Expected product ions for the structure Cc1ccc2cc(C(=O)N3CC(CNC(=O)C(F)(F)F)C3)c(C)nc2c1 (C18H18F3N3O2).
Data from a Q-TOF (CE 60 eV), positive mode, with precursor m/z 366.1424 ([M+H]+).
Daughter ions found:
116.0496  2, 127.0545  5 (C10H7+), 128.0626  14, 129.0704  35, 140.0499  2 (C10H6N+), 141.0579  24, 154.0655  5 (C11H8N+), 155.0728  4 (C11H9N+), 156.0815  100, 158.0949  3 (C11H12N+), 184.0763  14
CCS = 181.2
